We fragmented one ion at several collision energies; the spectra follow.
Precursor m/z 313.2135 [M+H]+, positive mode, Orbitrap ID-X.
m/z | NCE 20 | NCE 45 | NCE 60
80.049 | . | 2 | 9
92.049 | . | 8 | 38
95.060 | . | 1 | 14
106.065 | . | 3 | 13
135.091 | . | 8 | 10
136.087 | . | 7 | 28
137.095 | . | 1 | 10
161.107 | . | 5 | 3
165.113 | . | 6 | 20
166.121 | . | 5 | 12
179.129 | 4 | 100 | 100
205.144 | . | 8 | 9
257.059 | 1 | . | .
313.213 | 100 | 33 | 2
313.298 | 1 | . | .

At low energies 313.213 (C17H25N6+) dominates the spectrum; 179.129 (C9H15N4+) does so at high energies.
{"fragments": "179.129 C9H15N4+; 166.121 C8H14N4+; 165.113 C8H13N4+; 137.095 C7H11N3+; 136.087 C7H10N3+; 135.091 C8H11N2+; 106.065 C7H8N+; 95.060 C5H7N2+", "formula": "C17H24N6", "smiles": "Cc1cc(N2CCN(Cc3ccncc3)CC2)nc(N(C)C)n1"}
